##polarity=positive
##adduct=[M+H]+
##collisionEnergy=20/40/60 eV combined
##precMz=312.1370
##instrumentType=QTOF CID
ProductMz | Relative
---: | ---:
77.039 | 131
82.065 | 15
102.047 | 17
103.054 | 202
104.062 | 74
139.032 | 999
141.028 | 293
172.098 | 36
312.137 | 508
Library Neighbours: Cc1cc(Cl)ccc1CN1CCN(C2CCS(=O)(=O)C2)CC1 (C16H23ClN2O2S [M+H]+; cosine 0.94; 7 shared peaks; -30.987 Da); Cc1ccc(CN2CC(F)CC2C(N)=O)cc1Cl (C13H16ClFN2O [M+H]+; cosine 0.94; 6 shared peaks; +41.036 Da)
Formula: C16H22ClNO3
Fragments: 139.032 C8H8Cl+; 103.054 C8H7+; 77.039 C6H5+
Smiles: COC(=O)C(O)C1CCN(Cc2ccc(Cl)c(C)c2)CC1
